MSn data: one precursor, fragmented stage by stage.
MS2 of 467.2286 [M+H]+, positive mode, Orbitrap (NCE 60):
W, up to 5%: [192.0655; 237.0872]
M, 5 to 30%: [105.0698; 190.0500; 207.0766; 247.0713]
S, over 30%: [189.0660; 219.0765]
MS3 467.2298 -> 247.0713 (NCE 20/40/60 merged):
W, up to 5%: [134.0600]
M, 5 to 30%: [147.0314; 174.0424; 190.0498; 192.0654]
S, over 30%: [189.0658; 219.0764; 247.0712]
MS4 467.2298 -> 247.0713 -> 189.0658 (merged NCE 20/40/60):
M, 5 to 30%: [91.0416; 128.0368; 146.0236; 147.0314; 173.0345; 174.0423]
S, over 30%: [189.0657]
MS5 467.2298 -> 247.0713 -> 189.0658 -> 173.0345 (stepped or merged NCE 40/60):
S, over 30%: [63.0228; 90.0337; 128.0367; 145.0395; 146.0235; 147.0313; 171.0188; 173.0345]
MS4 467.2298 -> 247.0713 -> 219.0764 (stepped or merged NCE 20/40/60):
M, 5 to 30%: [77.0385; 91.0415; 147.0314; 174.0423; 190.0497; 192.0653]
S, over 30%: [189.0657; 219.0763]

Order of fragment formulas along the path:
C25H31N4O5+ -(C13H20N2O)-> C12H11N2O4+ -(C2H2O2)-> C10H9N2O2+ -(CH4)-> C9H5N2O2+
C25H31N4O5+ -(C13H20N2O)-> C12H11N2O4+ -(CO)-> C11H11N2O3+
- Which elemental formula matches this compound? C25H30N4O5
- Annotation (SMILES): COc1cc2ncn(CC(=O)NC(C(=O)NCCc3ccccc3)C(C)C)c(=O)c2cc1OC
